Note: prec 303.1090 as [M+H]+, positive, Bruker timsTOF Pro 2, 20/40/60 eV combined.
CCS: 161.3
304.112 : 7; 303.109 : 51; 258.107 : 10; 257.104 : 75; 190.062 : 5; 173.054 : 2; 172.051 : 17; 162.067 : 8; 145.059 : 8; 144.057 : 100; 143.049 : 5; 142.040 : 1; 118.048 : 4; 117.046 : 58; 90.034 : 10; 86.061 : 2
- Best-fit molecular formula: C14H14N4O4
- Annotated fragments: 257.104 C13H13N4O2+, 172.051 C9H6N3O+, 144.057 C8H6N3+, 117.046 C7H5N2+, 90.034 C6H4N+
- Losses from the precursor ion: CH2O2 (formic acid (or H2O + CO)) to 257.104
- Connectivity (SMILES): O=C(O)C1CN(C(=O)c2cccc(-n3cccn3)n2)CCO1
